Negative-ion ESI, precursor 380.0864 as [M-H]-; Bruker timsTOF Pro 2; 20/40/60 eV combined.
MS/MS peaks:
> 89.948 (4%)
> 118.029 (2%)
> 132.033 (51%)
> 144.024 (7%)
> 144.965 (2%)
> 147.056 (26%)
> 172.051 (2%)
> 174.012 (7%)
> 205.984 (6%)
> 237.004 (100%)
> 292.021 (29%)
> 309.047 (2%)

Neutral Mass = 381.0929
Precursor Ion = C15H18N5O3S2-
Formula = C15H19N5O3S2
Smiles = CCNC(=O)NC(=O)C(C)Sc1nnc(Nc2ccccc2OC)s1
